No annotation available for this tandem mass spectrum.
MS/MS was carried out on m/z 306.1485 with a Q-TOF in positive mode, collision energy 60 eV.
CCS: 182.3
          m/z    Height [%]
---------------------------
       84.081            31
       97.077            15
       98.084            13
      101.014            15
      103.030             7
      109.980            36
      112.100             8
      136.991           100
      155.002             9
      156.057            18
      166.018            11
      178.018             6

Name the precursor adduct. [M+H]+
Peak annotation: 166.018 C7H5ClN3+, 136.991 C6H2ClN2+, 112.100 C6H12N2+, 109.980 C5HClN+, 101.014 C6HN2+, 98.084 C5H10N2+, 97.077 C5H9N2+, 84.081 C5H10N+
Assign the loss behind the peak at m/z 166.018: C8H16N2
Which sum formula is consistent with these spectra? C15H20ClN5
Which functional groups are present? tertiary amine; nitrile; pyridine; piperazine; aryl chloride
What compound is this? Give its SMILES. CCN1CCN(C2CN(c3ncc(C#N)cc3Cl)C2)CC1
